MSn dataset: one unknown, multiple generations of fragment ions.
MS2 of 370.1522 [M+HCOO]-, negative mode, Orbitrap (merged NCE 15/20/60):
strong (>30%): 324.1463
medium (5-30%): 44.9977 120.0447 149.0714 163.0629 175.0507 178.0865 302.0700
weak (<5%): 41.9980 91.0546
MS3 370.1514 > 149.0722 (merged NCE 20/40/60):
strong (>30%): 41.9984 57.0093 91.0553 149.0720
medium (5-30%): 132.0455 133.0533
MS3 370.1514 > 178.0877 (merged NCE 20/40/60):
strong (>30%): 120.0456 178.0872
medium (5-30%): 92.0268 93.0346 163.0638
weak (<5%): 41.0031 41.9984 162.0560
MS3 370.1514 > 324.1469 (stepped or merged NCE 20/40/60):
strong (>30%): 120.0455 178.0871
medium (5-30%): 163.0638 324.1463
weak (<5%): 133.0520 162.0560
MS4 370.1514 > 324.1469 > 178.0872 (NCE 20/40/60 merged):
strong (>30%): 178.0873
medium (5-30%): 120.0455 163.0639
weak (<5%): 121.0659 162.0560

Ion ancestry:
C18H20N5O4- -(C8H8N4O2)-> C10H12NO2-
C18H20N5O4- -(CH2O2)-> C17H18N5O2- -(C7H6N4)-> C10H12NO2-
{"formula": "C17H19N5O2", "name": "3-({IMIDAZO[1,2-A]PYRAZIN-3-YL}AMINO)-N-[(3-METHOXYPHENYL)METHYL]PROPANAMIDE", "smiles": "c1ccc(CNC(=O)CCNc2cnc3cnccn23)cc1OC"}
